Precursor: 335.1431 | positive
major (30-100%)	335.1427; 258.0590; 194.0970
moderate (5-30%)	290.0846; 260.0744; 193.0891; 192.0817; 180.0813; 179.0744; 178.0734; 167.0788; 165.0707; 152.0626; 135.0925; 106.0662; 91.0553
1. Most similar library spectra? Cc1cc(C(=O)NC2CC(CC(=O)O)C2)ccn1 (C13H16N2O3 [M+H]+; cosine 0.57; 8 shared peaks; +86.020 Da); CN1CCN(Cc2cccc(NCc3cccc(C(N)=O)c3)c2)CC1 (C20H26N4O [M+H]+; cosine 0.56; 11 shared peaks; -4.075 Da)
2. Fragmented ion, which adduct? [M+H]+
3. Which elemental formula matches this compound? C17H22N2O3S
4. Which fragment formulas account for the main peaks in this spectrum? 290.0846 C15H16NO3S+; 258.0590 C14H12NO2S+; 135.0925 C8H11N2+; 106.0662 C7H8N+; 91.0553 C7H7+
5. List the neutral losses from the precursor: C2H7N (dimethylamine or ethylamine) to 290.0846
6. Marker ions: 91.0553 = benzyl/tropylium
7. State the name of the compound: N-{2-[(dimethylamino)methyl]phenyl}-2-(methoxymethyl)benzene-1-sulfonamide
8. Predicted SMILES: COCc1ccccc1S(=O)(=O)Nc1ccccc1CN(C)C
9. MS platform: Bruker timsTOF Pro 2
10. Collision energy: 20/40/60 eV combined
11. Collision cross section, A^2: 170.6
